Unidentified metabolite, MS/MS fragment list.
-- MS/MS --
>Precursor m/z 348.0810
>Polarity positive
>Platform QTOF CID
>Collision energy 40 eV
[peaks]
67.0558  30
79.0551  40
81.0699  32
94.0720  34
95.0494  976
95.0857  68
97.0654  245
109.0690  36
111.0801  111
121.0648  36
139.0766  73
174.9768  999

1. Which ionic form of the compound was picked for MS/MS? [M+H]+
2. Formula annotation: C15H16ClF2NO4
3. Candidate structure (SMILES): O=C(NCC(C(=O)O)C1CCOCC1)c1cc(F)c(F)cc1Cl
